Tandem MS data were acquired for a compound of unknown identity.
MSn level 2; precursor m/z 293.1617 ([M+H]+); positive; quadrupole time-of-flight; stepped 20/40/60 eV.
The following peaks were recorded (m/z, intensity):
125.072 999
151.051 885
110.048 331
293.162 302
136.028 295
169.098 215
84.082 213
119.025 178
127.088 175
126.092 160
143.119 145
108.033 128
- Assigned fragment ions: 169.098 C8H13N2O2+, 151.051 C7H7N2O2+, 136.028 C6H4N2O2+, 127.088 C6H11N2O+, 125.072 C6H9N2O+, 119.025 C6H3N2O+, 110.048 C5H6N2O+, 84.082 C5H10N+
- Single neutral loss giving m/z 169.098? C6H8N2O
- Which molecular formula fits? C14H20N4O3
- Rings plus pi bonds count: 7
- Which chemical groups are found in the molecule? amide, methoxy, urea, pyridine, piperidine
- Annotated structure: O=C(C)N1CCC(NC(=O)Nc2ccc(OC)nc2)CC1
